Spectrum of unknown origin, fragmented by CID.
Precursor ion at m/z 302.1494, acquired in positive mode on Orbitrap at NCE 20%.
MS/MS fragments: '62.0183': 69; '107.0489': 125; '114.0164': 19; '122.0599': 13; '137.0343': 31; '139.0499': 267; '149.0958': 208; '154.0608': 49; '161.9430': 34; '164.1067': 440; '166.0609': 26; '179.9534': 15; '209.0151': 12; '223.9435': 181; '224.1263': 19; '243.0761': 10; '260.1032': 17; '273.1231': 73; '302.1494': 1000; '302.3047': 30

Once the [M+H]+ adduct is accounted for, M = 302.1494 - 1.0073 = 301.1421 Da.
Within 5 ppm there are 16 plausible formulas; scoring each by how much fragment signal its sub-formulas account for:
C11H20ClN7O +1.1 ppm, 50%
C10H20N7O2P +1.7 ppm, 73%
C16H19N3O3 -1.7 ppm, 77%
C9H16FN9O2 +3.4 ppm, 73%
C16H19N3O3 (-1.7 ppm, RDBE 9) gives the best fit to the product ions.
Candidate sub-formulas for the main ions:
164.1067 C10H14NO+, loss of C6H6N2O2
154.0608 C6H8N3O2+, loss of C10H12O
149.0958 C10H13O+, loss of C6H7N3O2
139.0499 C6H7N2O2+, loss of C10H13NO
107.0489 C7H7O+, loss of C9H13N3O2; hydroxybenzyl
Parts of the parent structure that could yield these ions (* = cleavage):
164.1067 *NCc1ccc(OCCC)cc1
154.0608 *NC(=O)c1cnc(OC)nc1
149.0958 *Cc1ccc(OCCC)cc1
139.0499 *C(=O)c1cnc(OC)nc1
Hit: 2-METHOXY-N-[(4-PROPOXYPHENYL)METHYL]PYRIMIDINE-5-CARBOXAMIDE, C16H19N3O3, n1cc(C(=O)NCc2ccc(OCCC)cc2)cnc1OC
